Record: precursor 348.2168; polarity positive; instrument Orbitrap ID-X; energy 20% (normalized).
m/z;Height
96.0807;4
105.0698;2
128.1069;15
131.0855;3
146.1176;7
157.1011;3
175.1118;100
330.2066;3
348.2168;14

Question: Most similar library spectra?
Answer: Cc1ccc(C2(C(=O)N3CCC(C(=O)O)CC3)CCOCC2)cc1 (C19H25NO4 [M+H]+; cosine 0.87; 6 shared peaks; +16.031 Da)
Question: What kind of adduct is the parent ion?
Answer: [M+H]+
Question: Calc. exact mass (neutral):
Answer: 347.2097
Question: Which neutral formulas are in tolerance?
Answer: C20H29NO4 (-0.4 ppm), C13H26FN7O3 (+4.1 ppm), C11H28F3N7S (+4.7 ppm); 13 CHNOPSFCl formulas within 5 ppm
Question: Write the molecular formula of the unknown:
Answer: C20H29NO4
Question: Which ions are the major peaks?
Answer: 330.2066 C20H28NO3+, 175.1118 C12H15O+, 146.1176 C7H16NO2+, 128.1069 C7H14NO+, 96.0807 C6H10N+
Question: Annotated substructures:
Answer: amide, alcohol, methoxy, benzene ring, piperidine
Question: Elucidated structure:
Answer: COCC1(O)CCN(C(=O)C2(c3ccc(C)cc3)CCOCC2)CC1
